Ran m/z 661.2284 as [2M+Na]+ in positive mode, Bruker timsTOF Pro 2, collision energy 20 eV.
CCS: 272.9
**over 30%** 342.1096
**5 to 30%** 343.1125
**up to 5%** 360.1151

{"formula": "C15H18ClN5O", "precursor_ion": "C30H36Cl2N10NaO2+"}
